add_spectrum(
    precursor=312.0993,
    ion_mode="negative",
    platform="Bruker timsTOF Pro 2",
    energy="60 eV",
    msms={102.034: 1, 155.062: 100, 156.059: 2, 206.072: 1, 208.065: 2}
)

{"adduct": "[M-H]-", "candidate_formulas": "C8H17ClFN7O3 (+0.1 ppm), C16H15N3O4 (+1.0 ppm), C9H12FN9O3 (+5.9 ppm); 45 CHNOPSFCl formulas within 10 ppm", "formula": "C16H15N3O4", "smiles": "O=C(O)C1CN(C(=O)c2cnc(-c3ccccc3)nc2)CCO1"}
